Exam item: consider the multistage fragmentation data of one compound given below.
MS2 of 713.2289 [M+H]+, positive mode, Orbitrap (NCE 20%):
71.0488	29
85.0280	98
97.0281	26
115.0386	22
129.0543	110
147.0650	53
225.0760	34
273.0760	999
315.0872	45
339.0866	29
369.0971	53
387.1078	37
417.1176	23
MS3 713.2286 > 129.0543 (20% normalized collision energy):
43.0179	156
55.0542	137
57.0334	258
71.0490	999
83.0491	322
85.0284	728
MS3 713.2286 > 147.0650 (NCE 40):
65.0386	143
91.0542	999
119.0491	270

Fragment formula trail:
C32H41O18+ -(C26H32O15)-> C6H9O3+
C32H41O18+ -(C26H30O14)-> C6H11O4+
FORMULA	C32H40O18
CLASS	Phenylpropanoids and polyketides > Flavonoids > Flavonoid glycosides
SMILES	CC1OC(OC2C(Oc3cc(O)c4c(c3)OC(c3ccc(O)cc3)CC4=O)OC(COC3OCC(O)C(O)C3O)C(O)C2O)C(O)C(O)C1O
NAME	Theaflavanoside II
